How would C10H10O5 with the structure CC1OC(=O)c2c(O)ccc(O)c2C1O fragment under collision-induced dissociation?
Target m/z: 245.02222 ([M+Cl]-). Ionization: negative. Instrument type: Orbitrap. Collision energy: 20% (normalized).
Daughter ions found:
strong, over 30%: 209.04485, 165.01895 | medium, 5 to 30%: 165.05524 | weak, up to 5%: 121.02929
